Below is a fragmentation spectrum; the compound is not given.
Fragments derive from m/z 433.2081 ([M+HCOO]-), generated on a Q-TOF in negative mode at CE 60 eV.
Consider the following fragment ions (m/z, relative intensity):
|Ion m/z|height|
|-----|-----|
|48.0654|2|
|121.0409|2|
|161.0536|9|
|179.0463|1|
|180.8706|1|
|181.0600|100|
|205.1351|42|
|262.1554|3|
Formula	C18H27F3N4O2
Smiles	C1C2CC3CC1C(N)(CNC(=O)N1CC(=O)N(CCC(F)(F)F)C1)C(C2)C3
